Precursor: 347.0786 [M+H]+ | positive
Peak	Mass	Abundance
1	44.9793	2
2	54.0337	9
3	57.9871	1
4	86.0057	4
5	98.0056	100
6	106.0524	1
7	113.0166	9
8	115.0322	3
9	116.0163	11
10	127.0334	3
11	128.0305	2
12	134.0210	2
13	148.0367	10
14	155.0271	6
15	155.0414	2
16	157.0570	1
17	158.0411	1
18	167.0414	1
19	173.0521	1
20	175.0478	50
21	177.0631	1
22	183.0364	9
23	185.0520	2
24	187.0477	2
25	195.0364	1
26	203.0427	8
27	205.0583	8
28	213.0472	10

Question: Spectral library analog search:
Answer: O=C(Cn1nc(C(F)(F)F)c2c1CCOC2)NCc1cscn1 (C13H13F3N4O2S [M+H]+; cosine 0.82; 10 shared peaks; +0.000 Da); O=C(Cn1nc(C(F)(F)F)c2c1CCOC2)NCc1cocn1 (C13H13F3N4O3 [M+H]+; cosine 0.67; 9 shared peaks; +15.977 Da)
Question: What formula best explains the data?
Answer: C13H13F3N4O2S
Question: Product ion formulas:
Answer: 213.0472 C9H7F2N2O2+, 183.0364 C8H5F2N2O+, 175.0478 C7H6F3N2+, 113.0166 C4H5N2S+, 98.0056 C4H4NS+
Question: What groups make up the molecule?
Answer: amide; pyrazole; thiazole; trifluoromethyl
Question: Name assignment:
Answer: N-[(1,3-thiazol-2-yl)methyl]-2-[3-(trifluoromethyl)-1H,4H,6H,7H-pyrano[4,3-c]pyrazol-1-yl]acetamide
Question: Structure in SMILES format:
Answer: O=C(Cn1nc(C(F)(F)F)c2c1CCOC2)NCc1nccs1
Question: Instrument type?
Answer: Orbitrap ID-X
Question: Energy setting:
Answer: 60% (normalized)
